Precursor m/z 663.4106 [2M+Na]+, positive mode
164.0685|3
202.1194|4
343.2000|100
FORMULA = C18H28N2O3
SMILES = COC1(CNC(=O)N(Cc2ccoc2)C2CCCCC2)CCC1
INSTRUMENT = Bruker timsTOF Pro 2
COLLISION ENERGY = 60 eV
CCS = 257.8
